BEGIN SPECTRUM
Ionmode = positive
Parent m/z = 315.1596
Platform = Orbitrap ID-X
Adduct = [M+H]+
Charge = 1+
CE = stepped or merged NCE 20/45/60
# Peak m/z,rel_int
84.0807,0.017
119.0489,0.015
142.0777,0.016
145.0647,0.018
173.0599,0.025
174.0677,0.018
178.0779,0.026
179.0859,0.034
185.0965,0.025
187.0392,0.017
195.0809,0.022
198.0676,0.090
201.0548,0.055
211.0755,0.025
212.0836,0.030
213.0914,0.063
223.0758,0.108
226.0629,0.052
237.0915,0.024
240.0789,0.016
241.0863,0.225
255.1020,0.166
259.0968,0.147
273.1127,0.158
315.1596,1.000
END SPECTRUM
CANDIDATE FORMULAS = C10H16F2N10 (-1.3 ppm), C19H22O4 (+1.6 ppm), C9H20F2N6O4 (+2.9 ppm); 18 CHNOPSFCl formulas within 5 ppm
FORMULA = C19H22O4
FRAGMENTS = 273.1127 C16H17O4+, 255.1020 C16H15O3+, 241.0863 C15H13O3+
CLASS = Coumarins and derivatives / Furanocoumarins
SMILES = c12cc3c(cc1cc(C(C)(C)C=C)c(=O)o2)CC(C(C)(C)O)O3
NAME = Rutamarin alcohol
